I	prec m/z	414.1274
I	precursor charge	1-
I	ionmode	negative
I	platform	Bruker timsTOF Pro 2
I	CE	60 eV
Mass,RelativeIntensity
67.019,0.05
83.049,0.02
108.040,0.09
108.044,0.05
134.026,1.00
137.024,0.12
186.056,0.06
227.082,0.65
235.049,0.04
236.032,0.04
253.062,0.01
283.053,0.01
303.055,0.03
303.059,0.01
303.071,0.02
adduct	[M-H]-
formula	C21H19F2N3O4
smiles	Cc1noc(C)c1CC(=O)Nc1cccc(C(=O)Nc2cccc(OC(F)F)c2)c1
